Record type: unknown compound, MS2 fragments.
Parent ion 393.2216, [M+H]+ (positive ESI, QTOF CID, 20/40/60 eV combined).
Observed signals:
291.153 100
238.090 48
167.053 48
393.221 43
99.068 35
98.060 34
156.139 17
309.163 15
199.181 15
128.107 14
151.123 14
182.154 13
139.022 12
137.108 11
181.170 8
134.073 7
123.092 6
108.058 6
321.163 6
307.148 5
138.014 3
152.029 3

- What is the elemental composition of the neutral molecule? C21H32N2O3S
- Structural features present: amide; methoxy; thioether; benzene ring; piperazine
- Proposed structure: COc1ccc(SC(C)C(=O)N2CCN(C(=O)C(C)(C)C)CC2(C)C)cc1
